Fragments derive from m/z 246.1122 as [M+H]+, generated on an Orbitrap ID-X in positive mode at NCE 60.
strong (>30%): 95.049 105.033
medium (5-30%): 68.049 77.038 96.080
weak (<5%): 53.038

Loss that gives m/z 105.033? C7H11NO2. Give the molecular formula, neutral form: C14H15NO3. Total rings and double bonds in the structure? 8. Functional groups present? carboxylic acid; amide; benzene ring; piperidine; pyrrolidine. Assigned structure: O=C(O)C1C2CCC(C2)N1C(=O)c1ccccc1.
